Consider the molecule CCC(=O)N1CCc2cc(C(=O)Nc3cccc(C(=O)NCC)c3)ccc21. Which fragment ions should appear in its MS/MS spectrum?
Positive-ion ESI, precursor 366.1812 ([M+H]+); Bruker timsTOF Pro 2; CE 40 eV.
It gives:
{118.0655, 12} / {120.0812, 4} / {144.0452, 10} / {146.0606, 100} / {202.0868, 59} / {237.1024, 12} / {265.0979, 19} / {321.1236, 18}
CCS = 200.8
